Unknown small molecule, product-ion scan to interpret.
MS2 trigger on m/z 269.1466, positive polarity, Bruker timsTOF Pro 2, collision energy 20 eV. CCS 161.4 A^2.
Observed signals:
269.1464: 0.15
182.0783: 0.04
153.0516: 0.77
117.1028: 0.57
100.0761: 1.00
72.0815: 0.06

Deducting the [M+H]+ adduct from the precursor gives 269.1466 - 1.0073 = 268.1393 Da.
Elemental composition C14H18F2N2O (+2.3 ppm, RDBE 6), picked from 16 formulas within 10 ppm.
Fragment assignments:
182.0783 C10H10F2N+, loss of C4H9NO
153.0516 C9H7F2+, loss of C5H12N2O
117.1028 C5H13N2O+, loss of C9H6F2
100.0761 C5H10NO+, loss of C9H9F2N
72.0815 C4H10N+, loss of C10H9F2NO
Substructure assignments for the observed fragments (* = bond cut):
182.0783 *CNC1CCc2c(F)cc(F)cc21
153.0516 *C1CCc2c(F)cc(F)cc21
117.1028 *NCC(C)(C)C(N)=O
100.0761 *CC(C)(C)C(N)=O
Assigned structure CC(C)(CNC1CCc2c(F)cc(F)cc21)C(N)=O; molecular formula C14H18F2N2O.
